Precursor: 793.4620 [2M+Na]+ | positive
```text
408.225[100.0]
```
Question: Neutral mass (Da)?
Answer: 385.2365
Question: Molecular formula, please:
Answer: C22H31N3O3
Question: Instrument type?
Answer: Bruker timsTOF Pro 2
Question: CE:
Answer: 20/40/60 eV combined
Question: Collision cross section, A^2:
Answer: 286.4
